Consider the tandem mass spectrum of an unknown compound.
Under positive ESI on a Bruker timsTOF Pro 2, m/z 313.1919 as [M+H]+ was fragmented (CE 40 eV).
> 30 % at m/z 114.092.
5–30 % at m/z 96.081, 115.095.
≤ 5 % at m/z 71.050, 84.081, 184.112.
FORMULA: C19H24N2O2
SMILES: CCN(C(=O)CN1CCC(O)CC1)c1cccc2ccccc12
